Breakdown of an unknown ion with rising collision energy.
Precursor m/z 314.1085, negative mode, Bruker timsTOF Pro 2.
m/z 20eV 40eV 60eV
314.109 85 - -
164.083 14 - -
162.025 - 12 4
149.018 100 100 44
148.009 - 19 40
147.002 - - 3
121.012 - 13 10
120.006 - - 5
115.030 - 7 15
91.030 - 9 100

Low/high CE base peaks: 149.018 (C7H5N2S-) / 91.030 (C5H3N2-).
Question: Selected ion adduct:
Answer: [M-H]-
Question: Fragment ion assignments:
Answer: 164.083 C8H10N3O-, 149.018 C7H5N2S-, 148.009 C7H4N2S-, 91.030 C5H3N2-
Question: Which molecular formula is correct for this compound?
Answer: C15H17N5OS
Question: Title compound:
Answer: N-[2-(3,5-dimethyl-1H-pyrazol-4-yl)ethyl]-5-(1H-pyrazol-3-yl)thiophene-2-carboxamide
Question: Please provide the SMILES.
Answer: Cc1n[nH]c(C)c1CCNC(=O)c1ccc(-c2cc[nH]n2)s1
